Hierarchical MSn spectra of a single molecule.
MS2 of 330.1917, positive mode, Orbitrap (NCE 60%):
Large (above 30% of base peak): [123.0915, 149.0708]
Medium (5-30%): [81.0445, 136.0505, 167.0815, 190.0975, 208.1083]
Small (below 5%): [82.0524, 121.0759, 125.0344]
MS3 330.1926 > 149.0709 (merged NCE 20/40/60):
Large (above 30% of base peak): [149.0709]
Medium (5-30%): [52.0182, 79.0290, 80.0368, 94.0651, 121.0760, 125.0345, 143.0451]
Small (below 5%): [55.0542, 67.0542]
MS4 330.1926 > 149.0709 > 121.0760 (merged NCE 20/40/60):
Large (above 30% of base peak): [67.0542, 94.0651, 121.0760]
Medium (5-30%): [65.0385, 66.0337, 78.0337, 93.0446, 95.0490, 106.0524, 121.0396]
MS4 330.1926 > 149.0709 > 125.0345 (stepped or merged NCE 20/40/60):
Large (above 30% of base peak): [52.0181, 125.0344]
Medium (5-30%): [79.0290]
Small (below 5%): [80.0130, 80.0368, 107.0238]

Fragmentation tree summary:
C17H24N5O2+ -(C9H15N3O)-> C8H9N2O+ -(CO)-> C7H9N2+
Fragmented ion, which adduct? [M+H]+
Elemental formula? C17H23N5O2
Deduced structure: C1CCCc2ncc(C(=O)Nc3cc(C4CCCOC4)nn3C)n21
